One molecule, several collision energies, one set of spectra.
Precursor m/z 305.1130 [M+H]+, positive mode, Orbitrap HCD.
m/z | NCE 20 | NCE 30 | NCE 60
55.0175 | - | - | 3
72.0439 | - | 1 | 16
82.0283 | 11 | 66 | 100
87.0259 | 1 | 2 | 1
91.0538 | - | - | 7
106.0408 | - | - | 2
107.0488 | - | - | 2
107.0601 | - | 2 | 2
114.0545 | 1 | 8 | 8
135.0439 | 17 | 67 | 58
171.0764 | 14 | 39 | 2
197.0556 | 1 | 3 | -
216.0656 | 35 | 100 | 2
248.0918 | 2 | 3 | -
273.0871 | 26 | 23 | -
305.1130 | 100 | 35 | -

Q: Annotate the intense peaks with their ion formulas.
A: 273.0871 C14H13N2O4+, 216.0656 C12H10NO3+, 135.0439 C8H7O2+
Q: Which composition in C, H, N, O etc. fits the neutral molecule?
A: C15H16N2O5
Q: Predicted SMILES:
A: COC(=O)c1cc(C)ccc1Oc1cc(=O)n(C)c(=O)n1C
